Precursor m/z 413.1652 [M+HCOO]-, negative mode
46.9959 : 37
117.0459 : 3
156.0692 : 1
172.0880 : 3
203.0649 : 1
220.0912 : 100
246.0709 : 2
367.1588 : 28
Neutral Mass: 368.1671
Formula: C20H24N4OS
Fragments: 367.1588 C20H23N4OS-, 220.0912 C11H14N3S-, 46.9959 CH3S-
Groups: urea, thioether, benzene ring, imidazole
Smiles: CSCCC(NC(=O)NCCc1ccccc1)c1nc2ccccc2[nH]1
Instrument: Orbitrap ID-X, MSn scans merged into one pseudo-MS2
Collision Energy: NCE 15/20/40/60 merged
